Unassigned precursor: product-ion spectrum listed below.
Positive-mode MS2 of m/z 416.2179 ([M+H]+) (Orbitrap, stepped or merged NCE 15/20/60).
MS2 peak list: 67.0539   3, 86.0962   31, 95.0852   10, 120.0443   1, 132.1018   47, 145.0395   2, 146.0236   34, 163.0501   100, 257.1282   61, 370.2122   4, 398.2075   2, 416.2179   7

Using [M+H]+, the arithmetic 416.2179 - 1.0073 gives 415.2106 Da for M.
We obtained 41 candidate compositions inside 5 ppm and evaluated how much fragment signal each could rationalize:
C22H29N3O5 -0.2 ppm, 100%
C20H31F2N3O2S +0.3 ppm, 79%
C15H29N9O3S -1.9 ppm, 79%
C16H30N7O4P +2.3 ppm, 77%
C15H26FN9O4 +3.5 ppm, 77%
C22H29N3O5 is favoured by the fragmentation data (-0.2 ppm; RDBE 10).
What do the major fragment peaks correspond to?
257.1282 C15H17N2O2+, loss of C7H13NO3
163.0501 C8H7N2O2+, loss of C14H23NO3
146.0236 C8H4NO2+, loss of C14H26N2O3
132.1018 C6H14NO2+, loss of C16H16N2O3
86.0962 C5H12N+, loss of C17H18N2O5; leucine/isoleucine immonium
Explained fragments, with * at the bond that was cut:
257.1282 *C1CCC(Cn2c(=O)[nH]c3ccccc3c2=O)CC1
163.0501 *n1c(=O)[nH]c2ccccc2c1=O
132.1018 *NC(CC(C)C)C(=O)O
86.0962 *NC(*)CC(C)C
Spectrum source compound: CC(C)CC(NC(=O)C1CCC(Cn2c(=O)[nH]c3ccccc3c2=O)CC1)C(=O)O, C22H29N3O5.
Note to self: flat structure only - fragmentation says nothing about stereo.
